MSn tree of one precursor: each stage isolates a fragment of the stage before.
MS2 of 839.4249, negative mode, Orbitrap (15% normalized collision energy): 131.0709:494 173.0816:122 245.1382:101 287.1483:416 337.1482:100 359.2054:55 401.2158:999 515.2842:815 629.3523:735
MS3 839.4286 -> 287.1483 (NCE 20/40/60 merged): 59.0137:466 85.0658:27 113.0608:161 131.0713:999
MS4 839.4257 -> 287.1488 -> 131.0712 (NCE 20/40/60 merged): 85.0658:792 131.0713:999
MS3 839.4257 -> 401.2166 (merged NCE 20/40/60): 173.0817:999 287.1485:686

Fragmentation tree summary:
C39H67O19- -(C25H44O13)-> C14H23O6- -(C8H12O3)-> C6H11O3-
C39H67O19- -(C19H34O11)-> C20H33O8-
Question: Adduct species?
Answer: [M+HCOO]-
Question: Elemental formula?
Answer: C38H66O17
Question: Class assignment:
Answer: Hexacarboxylic acids and derivatives
Question: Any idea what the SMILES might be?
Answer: CCC(C)C(OC(C)=O)C(=O)OC(C(=O)OC(C(=O)OC(C(=O)OC(C(=O)OCC(O)C(O)C(O)C(O)CO)C(C)CC)C(C)CC)C(C)CC)C(C)CC
